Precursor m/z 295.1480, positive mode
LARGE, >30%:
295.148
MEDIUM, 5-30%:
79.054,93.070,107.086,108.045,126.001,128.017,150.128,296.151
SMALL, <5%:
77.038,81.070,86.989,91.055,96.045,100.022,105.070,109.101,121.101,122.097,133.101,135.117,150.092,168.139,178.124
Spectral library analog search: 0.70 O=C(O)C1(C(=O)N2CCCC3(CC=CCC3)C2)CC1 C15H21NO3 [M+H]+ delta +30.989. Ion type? [M+H]+. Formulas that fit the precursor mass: C15H19F5 (+0.1 ppm), C15H22N2O2S (+1.8 ppm), C13H24FO4P (+3.7 ppm), C13H27O3PS (-3.8 ppm); 25 CHNOPSFCl formulas within 10 ppm. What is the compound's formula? C15H22N2O2S. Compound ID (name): 3-(2-methyl-1,3-thiazole-5-carbonyl)-3-azaspiro[5.5]undecan-9-ol. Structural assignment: Cc1ncc(C(=O)N2CCC3(CCC(O)CC3)CC2)s1. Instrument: Bruker timsTOF Pro 2. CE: 40 eV. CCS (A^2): 177.5.
